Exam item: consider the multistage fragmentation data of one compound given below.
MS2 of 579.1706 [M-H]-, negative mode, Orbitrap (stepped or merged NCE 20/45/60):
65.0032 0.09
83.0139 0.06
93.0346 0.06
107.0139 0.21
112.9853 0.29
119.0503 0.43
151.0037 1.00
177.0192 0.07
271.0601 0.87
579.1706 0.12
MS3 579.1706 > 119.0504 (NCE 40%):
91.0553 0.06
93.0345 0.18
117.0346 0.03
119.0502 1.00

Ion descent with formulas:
C27H31O14- -(C19H24O13)-> C8H7O-
1. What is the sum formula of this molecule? C27H32O14
2. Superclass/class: Flavonoids / Flavonoid glycosides
3. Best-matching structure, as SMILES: CC1OC(OCC2OC(Oc3cc(O)c4c(c3)OC(c3ccc(O)cc3)CC4=O)C(O)C(O)C2O)C(O)C(O)C1O
4. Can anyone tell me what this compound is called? Naringenin-7-O-rutinoside
